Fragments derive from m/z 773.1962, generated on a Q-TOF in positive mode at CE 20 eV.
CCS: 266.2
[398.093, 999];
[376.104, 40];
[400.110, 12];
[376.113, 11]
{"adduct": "[2M+Na]+", "neutral_mass": "375.1031", "formula": "C18H15F2N3O4"}
